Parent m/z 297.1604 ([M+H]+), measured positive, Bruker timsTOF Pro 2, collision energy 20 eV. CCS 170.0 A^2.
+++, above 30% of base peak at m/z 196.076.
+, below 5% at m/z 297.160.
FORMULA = C18H20N2O2
FRAGMENTS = 196.076 C13H10NO+
SMILES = O=C(NCC1CCCO1)c1ccccc1Nc1ccccc1
NAME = N-[(oxolan-2-yl)methyl]-2-(phenylamino)benzamide
